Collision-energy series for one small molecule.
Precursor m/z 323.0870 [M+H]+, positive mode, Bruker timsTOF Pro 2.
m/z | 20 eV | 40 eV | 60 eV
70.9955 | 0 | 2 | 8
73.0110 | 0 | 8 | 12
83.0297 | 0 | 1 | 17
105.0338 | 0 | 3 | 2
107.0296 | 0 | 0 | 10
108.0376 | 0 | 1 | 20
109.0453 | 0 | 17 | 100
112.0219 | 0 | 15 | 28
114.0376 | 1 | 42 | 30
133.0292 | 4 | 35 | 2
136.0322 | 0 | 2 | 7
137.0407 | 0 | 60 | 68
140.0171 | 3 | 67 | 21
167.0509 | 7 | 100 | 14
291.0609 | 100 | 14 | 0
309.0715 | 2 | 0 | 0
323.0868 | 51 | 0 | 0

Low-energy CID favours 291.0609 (C14H12FN2O2S+), whereas high-energy CID favours 109.0453 (C7H6F+).
Fragments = 291.0609 C14H12FN2O2S+, 167.0509 C9H8FO2+, 137.0407 C8H6FO+, 114.0376 C5H8NS+, 112.0219 C5H6NS+, 109.0453 C7H6F+, 108.0376 C7H5F+
Formula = C15H15FN2O3S
Name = methyl 3-{[(2,4-dimethyl-1,3-thiazol-5-yl)formamido]methyl}-4-fluorobenzoate
Smiles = COC(=O)c1ccc(F)c(CNC(=O)c2sc(C)nc2C)c1
